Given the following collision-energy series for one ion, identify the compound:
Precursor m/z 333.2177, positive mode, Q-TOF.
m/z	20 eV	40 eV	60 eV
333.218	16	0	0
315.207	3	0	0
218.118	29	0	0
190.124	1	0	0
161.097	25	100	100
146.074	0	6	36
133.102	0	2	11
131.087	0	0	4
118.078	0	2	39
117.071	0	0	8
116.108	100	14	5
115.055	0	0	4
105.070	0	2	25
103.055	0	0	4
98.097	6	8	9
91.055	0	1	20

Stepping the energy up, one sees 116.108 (C6H14NO+) lose its lead to 161.097 (C11H13O+).
adduct	[M+H]+
formula	C19H28N2O3
smiles	CC(C)(C)c1ccc(C(=O)NCC(=O)N2CCCC(O)CC2)cc1
name	4-tert-butyl-N-[2-(4-hydroxyazepan-1-yl)-2-oxoethyl]benzamide
